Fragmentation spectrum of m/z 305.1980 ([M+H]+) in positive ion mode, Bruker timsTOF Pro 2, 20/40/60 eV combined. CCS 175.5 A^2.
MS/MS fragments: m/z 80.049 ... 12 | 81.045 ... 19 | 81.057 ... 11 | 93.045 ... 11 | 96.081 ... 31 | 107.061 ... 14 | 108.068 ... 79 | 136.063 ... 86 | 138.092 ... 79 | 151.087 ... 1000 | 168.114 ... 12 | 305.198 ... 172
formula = C16H24N4O2
smiles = Cc1noc(C)c1C(C)CNC(=O)c1cc(C(C)C)n(C)n1
name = N-[2-(3,5-dimethyl-1,2-oxazol-4-yl)propyl]-1-methyl-5-(propan-2-yl)-1H-pyrazole-3-carboxamide
